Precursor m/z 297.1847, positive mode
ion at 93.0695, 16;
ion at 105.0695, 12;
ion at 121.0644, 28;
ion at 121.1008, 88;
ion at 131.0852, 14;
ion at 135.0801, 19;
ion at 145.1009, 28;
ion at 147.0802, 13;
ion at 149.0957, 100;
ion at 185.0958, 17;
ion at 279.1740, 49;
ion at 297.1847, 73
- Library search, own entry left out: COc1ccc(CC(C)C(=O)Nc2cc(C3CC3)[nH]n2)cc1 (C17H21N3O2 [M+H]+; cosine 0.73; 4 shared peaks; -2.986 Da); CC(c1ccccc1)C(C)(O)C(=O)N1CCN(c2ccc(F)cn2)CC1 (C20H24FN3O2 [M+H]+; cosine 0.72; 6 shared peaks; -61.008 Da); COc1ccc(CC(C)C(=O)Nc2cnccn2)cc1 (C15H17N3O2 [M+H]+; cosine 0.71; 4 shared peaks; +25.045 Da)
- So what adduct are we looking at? [M+H]+
- Formulas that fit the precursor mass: C20H24O2 (-0.7 ppm), C12H28N2O4S (+1.5 ppm), C15H25ClN4 (+2.2 ppm), C14H30Cl2N2 (-4.0 ppm), C17H25FO3 (-4.6 ppm); 12 CHNOPSFCl formulas within 5 ppm
- Which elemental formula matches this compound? C20H24O2
- Chemical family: Androstane steroids
- Which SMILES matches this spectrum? C12CCC3(C)C(=O)CCC3C1CC(=C)C1=CC(=O)C=CC12C
- Name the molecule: Exemestane
- Instrument: Orbitrap ID-X
- Collision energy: NCE 20%
